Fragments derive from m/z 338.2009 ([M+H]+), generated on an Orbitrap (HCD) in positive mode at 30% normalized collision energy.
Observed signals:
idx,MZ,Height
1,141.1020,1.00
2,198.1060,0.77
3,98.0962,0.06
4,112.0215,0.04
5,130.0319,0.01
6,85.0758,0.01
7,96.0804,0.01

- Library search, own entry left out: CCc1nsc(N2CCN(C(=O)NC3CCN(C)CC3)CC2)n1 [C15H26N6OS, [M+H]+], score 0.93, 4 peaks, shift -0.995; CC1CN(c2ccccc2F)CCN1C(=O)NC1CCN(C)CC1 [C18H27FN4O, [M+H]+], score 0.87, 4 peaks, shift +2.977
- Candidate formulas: C16H27N5OS (0.0 ppm), C16H33ClNO2P (-0.4 ppm), C17H33Cl2NO (-0.9 ppm), C13H28FN5O2S (-3.4 ppm), C11H22F3N9 (-4.2 ppm); 12 CHNOPSFCl formulas within 5 ppm
- MolecularFormula: C16H27N5OS
- Canonical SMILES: C1CN(C)CCC1NC(=O)N1CCN(Cc2csc(C)n2)CC1
